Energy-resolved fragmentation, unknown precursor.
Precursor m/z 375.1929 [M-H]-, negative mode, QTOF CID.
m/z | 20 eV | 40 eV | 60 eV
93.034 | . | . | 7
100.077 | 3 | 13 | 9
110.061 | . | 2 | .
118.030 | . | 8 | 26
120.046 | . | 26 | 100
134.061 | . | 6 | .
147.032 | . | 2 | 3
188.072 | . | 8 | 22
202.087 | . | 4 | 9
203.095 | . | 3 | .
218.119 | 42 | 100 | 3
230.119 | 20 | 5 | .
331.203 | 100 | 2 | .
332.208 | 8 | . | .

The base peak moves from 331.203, C19H27N2O3-, at the lowest energy to 120.046, C7H6NO-, at the highest.
{"formula": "C20H28N2O5", "smiles": "c1cc(C(NC(=O)C2CCCN(C(=O)C(C)(C)C)C2)C(=O)O)ccc1OC"}
